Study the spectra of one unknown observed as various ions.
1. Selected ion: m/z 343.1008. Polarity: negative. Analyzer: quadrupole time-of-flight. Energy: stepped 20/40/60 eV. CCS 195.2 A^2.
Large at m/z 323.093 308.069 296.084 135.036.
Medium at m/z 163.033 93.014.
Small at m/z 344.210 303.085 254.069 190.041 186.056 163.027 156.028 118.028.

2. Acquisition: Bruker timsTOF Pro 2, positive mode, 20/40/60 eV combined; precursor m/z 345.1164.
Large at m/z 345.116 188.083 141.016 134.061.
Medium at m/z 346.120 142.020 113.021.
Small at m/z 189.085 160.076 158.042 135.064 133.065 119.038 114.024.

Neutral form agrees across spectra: 344.1081 from 343.1008 as [M-H]-; 344.1091 from 345.1164 as [M+H]+.
1. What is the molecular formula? C17H14F2N4O2
2. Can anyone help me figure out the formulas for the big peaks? from the [M-H]- precursor, 323.093 C17H12FN4O2-; 296.084 C16H11FN3O2-; 156.028 C7H4F2NO-; 118.028 C7H4NO-; 93.014 C6H2F-
3. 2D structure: COc1ccc(-c2nc(CNC(=O)c3ccc(F)cc3F)n[nH]2)cc1
